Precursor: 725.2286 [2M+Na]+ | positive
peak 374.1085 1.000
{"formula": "C17H16F3N3O2", "instrument": "Bruker timsTOF Pro 2", "collision_energy": "60 eV", "ccs": "259.1"}
